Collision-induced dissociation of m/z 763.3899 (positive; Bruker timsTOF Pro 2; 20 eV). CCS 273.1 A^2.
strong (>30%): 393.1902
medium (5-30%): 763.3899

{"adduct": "[2M+Na]+", "formula": "C20H26N4O3"}
